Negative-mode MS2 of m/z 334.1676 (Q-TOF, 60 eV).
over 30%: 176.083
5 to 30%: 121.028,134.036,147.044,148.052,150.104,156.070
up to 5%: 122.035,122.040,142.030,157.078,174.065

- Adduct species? [M-H]-
- Neutral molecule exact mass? 335.1746
- Possible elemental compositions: C19H21N5O (+0.8 ppm), C16H22FN5O2 (-2.6 ppm), C14H21F4N5 (+4.7 ppm), C15H27ClFN3O2 (-8.1 ppm); 28 CHNOPSFCl formulas within 10 ppm
- Elemental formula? C19H21N5O
- Assign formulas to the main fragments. 176.083 C9H10N3O-; 150.104 C8H12N3-; 147.044 C7H5N3O-; 134.036 C6H4N3O-; 121.028 C5H3N3O-
- Double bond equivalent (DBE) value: 12
- List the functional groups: amide, benzene ring, pyrazole
- Deduced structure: O=C(Cc1ccc(-n2cccn2)cc1)Nc1cc(C2CCCC2)[nH]n1
